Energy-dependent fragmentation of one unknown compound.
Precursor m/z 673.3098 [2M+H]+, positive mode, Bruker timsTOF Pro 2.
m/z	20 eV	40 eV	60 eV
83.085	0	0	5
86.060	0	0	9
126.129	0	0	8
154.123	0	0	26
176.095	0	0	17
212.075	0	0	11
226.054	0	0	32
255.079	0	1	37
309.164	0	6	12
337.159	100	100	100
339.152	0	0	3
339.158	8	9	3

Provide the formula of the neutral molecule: C17H24N2O3S. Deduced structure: CS(=O)(=O)c1ccc(N2CCN(CC3CCCC3)C(=O)C2)cc1.
